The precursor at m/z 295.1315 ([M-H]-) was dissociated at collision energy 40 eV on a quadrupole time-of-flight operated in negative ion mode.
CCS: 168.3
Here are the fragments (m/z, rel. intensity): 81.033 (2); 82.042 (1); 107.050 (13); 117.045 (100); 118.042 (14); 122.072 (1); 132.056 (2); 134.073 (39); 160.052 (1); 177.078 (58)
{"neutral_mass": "296.1386", "precursor_ion": "C15H15N6O-", "fragments": "177.078 C8H9N4O-; 134.073 C7H8N3-; 118.042 C6H4N3-; 117.045 C7H5N2-", "formula": "C15H16N6O", "rdbe": "11", "groups": "amide, pyridine, piperidine, imidazole", "name": "1-{imidazo[1,2-a]pyridine-3-carbonyl}-2-(1H-1,2,4-triazol-3-yl)piperidine", "smiles": "O=C(c1cnc2ccccn12)N1CCCCC1c1nc[nH]n1"}
